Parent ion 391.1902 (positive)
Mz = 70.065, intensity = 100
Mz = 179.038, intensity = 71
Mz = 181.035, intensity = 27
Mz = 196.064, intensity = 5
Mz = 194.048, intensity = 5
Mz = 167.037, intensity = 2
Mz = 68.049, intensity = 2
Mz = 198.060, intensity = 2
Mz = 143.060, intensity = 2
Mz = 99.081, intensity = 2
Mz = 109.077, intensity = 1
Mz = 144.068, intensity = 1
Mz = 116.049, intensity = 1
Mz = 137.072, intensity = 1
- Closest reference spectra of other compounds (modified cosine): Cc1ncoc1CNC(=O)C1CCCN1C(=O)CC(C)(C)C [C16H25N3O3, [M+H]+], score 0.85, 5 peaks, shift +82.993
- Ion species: [M+H]+
- Possible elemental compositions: C15H24F2N6O4 (+0.5 ppm), C20H27ClN4O2 (+1.7 ppm), C16H20F2N10 (-2.9 ppm), C10H28ClFN10OS (-3.0 ppm); 101 CHNOPSFCl formulas within 10 ppm
- Identify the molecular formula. C20H27ClN4O2
- Molecular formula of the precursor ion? C20H28ClN4O2+
- Assigned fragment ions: 196.064 C9H11ClN3+; 194.048 C9H9ClN3+; 179.038 C9H8ClN2+; 70.065 C4H8N+
- Which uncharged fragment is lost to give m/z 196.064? C11H17NO2
- Connectivity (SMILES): Cn1c(CNC(=O)C2CCCN2C(=O)CC(C)(C)C)nc2cccc(Cl)c21
- What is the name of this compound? N-[(7-chloro-1-methyl-1H-1,3-benzodiazol-2-yl)methyl]-1-(3,3-dimethylbutanoyl)pyrrolidine-2-carboxamide
- Instrument: Bruker timsTOF Pro 2
- Energy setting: 60 eV
- Collision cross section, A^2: 191.5
